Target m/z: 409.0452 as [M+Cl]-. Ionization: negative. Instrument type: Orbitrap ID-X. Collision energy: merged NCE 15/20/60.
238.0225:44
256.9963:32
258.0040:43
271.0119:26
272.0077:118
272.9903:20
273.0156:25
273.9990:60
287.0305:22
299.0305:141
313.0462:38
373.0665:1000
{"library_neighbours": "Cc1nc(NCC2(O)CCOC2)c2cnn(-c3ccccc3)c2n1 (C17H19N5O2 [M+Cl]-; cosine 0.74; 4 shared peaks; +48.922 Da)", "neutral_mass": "374.0757", "formula": "C15H14ClF3N4O2", "groups": "alcohol, nitrile, pyridine, morpholine, trifluoromethyl, aryl chloride", "smiles": "Cc1[nH]c2c(N3CCOC(CO)C3)c(C#N)c(C(F)(F)F)nc2c1Cl"}
